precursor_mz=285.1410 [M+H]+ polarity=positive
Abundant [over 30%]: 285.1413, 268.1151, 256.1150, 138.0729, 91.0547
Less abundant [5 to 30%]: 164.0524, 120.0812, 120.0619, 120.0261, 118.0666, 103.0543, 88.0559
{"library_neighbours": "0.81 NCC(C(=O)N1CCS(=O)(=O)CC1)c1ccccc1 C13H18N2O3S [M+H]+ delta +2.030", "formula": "C14H18F2N2O2", "fragments": "268.1151 C14H16F2NO2+, 256.1150 C13H16F2NO2+, 164.0524 C6H8F2NO2+, 138.0729 C5H10F2NO+, 120.0812 C8H10N+, 120.0261 C4H4F2NO+, 91.0547 C7H7+, 88.0559 C4H7FN+", "diagnostic_ions": "91.0547 = benzyl/tropylium", "smiles": "NCC(C(=O)N1CCOCC(F)(F)C1)c1ccccc1", "instrument": "Bruker timsTOF Pro 2", "collision_energy": "20/40/60 eV combined", "ccs": "163.5"}
